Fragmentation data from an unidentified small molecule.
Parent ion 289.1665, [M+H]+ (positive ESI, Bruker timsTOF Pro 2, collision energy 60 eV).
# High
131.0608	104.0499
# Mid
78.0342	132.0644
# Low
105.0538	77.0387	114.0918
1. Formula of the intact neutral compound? C15H20N4O2
2. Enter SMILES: O1CCN(C)CC1CNC(=O)Cc1cnn2ccccc12
